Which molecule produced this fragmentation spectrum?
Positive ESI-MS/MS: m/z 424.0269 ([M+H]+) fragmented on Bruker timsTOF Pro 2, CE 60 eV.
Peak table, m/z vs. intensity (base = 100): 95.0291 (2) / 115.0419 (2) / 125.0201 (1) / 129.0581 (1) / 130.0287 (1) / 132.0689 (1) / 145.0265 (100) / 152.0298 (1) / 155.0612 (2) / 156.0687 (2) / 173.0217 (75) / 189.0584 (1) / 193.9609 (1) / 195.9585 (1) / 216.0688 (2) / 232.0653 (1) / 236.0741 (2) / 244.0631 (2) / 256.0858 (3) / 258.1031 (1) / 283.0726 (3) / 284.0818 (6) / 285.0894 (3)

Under [M+H]+, neutral M equals 424.0269 - 1.0073 = 423.0196 Da.
The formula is C18H13BrF3N3O (+0.5 ppm, RDBE 12).
Main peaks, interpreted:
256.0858 C17H10N3+, loss of CH4BrF3O
173.0217 C8H4F3O+, loss of C10H10BrN3
145.0265 C7H4F3+, loss of C11H10BrN3O
Parts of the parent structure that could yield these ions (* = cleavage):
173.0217 *C(=O)c1ccccc1C(F)(F)F
145.0265 *c1ccccc1C(F)(F)F
Our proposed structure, Cc1cc(NC(=O)c2ccccc2C(F)(F)F)n(-c2cccc(Br)c2)n1, matches the formula C18H13BrF3N3O.
